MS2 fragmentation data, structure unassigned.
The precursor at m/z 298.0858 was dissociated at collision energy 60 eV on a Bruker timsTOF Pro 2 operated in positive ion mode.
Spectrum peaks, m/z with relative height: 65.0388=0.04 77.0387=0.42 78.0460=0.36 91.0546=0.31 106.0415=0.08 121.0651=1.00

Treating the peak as [M+H]+ leaves a neutral of 298.0858 - 1.0073 = 297.0785 Da.
45 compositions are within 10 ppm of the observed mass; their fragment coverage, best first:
C12H15N3O4S +0.7 ppm, 100%
C15H12ClN5 +1.3 ppm, 100%
C16H7N7 +7.5 ppm, 100%
Both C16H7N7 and C12H15N3O4S rationalize the MS/MS pattern to the same extent, and the correct formula is C12H15N3O4S (+0.7 ppm, RDBE 7).
The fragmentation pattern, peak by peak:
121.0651 C8H9O+, loss of C4H7N3O3S; methoxybenzyl
91.0546 C7H7+, loss of C5H9N3O4S; benzyl/tropylium
78.0460 C6H6+, loss of C6H10N3O4S
77.0387 C6H5+, loss of C6H11N3O4S; phenyl
65.0388 C5H5+, loss of C7H11N3O4S
Cleavage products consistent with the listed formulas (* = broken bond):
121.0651 *Cc1ccc(OC)cc1
91.0546 *Cc1ccc(*)cc1
78.0460 *c1ccc(*)cc1
77.0387 *c1ccc(*)cc1
Formula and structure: C12H15N3O4S; O=S(=O)(NCc1ccc(OC)cc1)c1c(N)noc1C
